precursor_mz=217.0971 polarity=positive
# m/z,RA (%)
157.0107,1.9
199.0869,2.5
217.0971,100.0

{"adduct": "[M+H]+", "formula": "C12H12N2O2", "precursor_ion": "C12H13N2O2+", "rdbe": "8", "smiles": "OC(=O)c1nc(-c2cccc(C)c2)[nH]c1C", "name": "5-methyl-2-(3-methylphenyl)-1H-imidazole-4-carboxylic acid", "instrument": "Orbitrap ID-X", "collision_energy": "20% (normalized)"}
